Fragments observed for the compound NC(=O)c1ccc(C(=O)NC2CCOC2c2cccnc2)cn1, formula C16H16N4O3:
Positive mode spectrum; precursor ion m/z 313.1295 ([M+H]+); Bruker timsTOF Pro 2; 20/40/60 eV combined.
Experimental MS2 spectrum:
strong (>30%): 313.1305 148.0766
medium (5-30%): 149.0355 268.1081 121.0409 78.0341 130.0659 147.0924 120.0813 131.0506
weak (<5%): 92.0501 108.0453
Ion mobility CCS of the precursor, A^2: 181.4
